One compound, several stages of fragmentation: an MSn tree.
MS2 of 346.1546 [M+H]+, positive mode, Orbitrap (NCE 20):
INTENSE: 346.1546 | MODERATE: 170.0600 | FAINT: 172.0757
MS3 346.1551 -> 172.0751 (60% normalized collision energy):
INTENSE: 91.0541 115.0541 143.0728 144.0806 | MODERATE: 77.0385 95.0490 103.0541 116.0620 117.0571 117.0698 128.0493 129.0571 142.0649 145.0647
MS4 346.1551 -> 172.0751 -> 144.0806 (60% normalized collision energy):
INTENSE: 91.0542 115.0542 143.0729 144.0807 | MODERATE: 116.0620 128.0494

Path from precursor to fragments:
C21H20N3O2+ -(C10H10N2O)-> C11H10NO+ -(CO)-> C10H10N+
FORMULA	C21H19N3O2
SMILES	Cc1ccnc2ccc(C(=O)N3Cc4ccccc4CC3C(N)=O)cc12
